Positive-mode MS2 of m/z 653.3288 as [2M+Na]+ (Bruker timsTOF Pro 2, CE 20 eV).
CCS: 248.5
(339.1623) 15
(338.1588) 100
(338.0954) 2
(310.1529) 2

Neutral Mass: 315.1695
Formula: C16H21N5O2
Precursor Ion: C32H42N10NaO4+
Smiles: Cc1ccccc1Cc1nnn(CC(=O)NCC2CCCO2)n1
